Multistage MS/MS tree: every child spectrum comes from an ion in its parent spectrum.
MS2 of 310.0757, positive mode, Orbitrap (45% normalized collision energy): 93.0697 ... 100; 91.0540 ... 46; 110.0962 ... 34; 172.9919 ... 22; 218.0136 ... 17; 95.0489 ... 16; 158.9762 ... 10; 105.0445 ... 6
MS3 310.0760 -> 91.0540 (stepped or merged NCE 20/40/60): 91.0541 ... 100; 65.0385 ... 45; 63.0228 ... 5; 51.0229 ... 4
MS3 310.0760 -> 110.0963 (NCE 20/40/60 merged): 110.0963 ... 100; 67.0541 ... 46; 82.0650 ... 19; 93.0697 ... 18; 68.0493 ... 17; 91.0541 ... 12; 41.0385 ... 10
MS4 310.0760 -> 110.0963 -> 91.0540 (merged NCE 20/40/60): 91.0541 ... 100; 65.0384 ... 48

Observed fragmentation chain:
C16H18Cl2NO+ -(C9H11Cl2NO)-> C7H7+
C16H18Cl2NO+ -(C9H6Cl2O)-> C7H12N+ -(H5N)-> C7H7+
ADDUCT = [M+H]+
FORMULA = C16H17Cl2NO
SMILES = O=C(CCc1ccc(Cl)cc1Cl)N1C2C=CCC1CC2
